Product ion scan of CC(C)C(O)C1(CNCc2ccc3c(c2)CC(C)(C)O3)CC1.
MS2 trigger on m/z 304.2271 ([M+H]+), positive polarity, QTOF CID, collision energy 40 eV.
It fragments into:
strong (>30%): 161.097 [C11H13O+]
medium (5-30%): 119.050 [C8H7O+] 91.055 [C7H7+]
weak (<5%): 143.086 [C11H11+] 133.065 [C9H9O+]
CCS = 181.5
